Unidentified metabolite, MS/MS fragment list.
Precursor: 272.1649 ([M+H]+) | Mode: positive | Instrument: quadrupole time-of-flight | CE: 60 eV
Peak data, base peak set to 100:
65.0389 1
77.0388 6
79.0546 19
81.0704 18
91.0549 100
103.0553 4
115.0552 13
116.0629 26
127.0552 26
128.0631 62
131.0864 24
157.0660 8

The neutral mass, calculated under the [M+H]+ assumption, is 272.1649 - 1.0073 = 271.1576 Da.
Got 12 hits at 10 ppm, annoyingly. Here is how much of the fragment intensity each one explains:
C10H21N7S -1.1 ppm, 64%
C17H21NO2 +1.5 ppm, 100%
C10H18FN7O +7.1 ppm, 87%
Of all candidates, C17H21NO2 explains the product ions best (+1.5 ppm, RDBE 8).
Taking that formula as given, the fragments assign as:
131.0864 C10H11+, loss of C7H11NO2
128.0631 C10H8+, loss of C7H14NO2
127.0552 C10H7+, loss of C7H15NO2
116.0629 C9H8+, loss of C8H14NO2
91.0549 C7H7+, loss of C10H15NO2; benzyl/tropylium
Fragment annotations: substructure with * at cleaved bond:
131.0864 *c1ccc2c(c1)CCC=C2
128.0631 *c1ccc2c(c1)CCC=C2
127.0552 *c1ccc2c(c1)CCC=C2
All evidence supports C17H21NO2 with the connectivity O=C(NC1CCC(O)CC1)c1ccc2c(c1)CCC=C2.
